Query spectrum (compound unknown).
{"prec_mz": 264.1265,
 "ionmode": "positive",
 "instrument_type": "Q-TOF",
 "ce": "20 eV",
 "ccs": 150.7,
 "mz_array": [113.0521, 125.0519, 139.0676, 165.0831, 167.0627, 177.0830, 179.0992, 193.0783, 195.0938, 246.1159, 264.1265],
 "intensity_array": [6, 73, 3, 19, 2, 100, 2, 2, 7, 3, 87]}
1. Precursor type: [M+H]+
2. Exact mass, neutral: 263.1182
3. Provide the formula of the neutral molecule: C12H14FN5O
4. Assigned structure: OC1(Cn2ccnn2)CCN(c2ncccc2F)C1
